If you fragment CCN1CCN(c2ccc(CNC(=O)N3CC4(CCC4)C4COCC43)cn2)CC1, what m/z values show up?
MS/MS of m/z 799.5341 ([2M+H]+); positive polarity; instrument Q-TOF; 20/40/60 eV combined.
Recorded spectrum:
176.083 41
192.151 87
204.151 175
247.158 22
329.198 70
400.272 999
